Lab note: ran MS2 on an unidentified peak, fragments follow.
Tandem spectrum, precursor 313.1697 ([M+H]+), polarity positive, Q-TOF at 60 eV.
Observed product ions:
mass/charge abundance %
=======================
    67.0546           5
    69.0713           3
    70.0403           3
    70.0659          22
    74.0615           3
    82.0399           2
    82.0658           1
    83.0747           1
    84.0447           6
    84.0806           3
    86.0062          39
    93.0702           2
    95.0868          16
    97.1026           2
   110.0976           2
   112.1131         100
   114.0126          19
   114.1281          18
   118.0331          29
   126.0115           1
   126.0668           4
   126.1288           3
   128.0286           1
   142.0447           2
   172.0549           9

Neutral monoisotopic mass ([M+H]+): 313.1697 - 1.0073 = 312.1624 Da
28 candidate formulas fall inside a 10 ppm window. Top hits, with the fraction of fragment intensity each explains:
C14H24N4O2S +1.4 ppm, 100%
C12H23F3N4S +9.2 ppm, 89%
C10H20N10S +10.0 ppm, 89%
The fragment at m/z 118.0331 argues against C10H20N10S, since only C14H24N4O2S gives a fit, namely C4H8NOS+.
The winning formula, C14H24N4O2S, shows a +1.4 ppm deviation and RDBE 5.
Proposed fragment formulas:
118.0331 C4H8NOS+, loss of C10H17N3O
114.1281 C7H16N+, loss of C7H9N3O2S
114.0126 C3H4N3S+, loss of C11H21NO2
112.1131 C7H14N+, loss of C7H11N3O2S
95.0868 C7H11+, loss of C7H14N4O2S
86.0062 C3H4NS+, loss of C11H21N3O2
70.0659 C4H8N+, loss of C10H17N3O2S
Substructures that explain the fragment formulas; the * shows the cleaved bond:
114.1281 *N1C(C)CCCC1C
112.1131 *N1C(C)CCCC1C
95.0868 *C(C)CCCC(*)C
In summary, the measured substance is COCCn1cnnc1SCC(=O)N1C(C)CCCC1C, of composition C14H24N4O2S.
